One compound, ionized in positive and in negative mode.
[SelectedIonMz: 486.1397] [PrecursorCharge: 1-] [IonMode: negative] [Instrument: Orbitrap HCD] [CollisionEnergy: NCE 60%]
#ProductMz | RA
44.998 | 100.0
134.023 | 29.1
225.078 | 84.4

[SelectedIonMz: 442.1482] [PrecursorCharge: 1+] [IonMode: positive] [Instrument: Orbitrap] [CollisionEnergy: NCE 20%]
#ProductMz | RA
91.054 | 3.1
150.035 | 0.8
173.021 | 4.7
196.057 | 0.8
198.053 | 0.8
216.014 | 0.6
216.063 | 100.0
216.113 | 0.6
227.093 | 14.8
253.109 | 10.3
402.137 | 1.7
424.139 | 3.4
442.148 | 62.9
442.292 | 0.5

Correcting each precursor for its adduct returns 441.1415 from 486.1397 as [M+HCOO]-, 441.1409 from 442.1482 as [M+H]+.
Which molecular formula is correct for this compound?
C22H18F3N5O2
Which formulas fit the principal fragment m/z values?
from the [M+HCOO]- precursor, 225.078 C12H9N4O-
Annotated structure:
O=C(NCCn1ncc2c(=O)n(Cc3ccccc3)cnc21)c1ccccc1C(F)(F)F
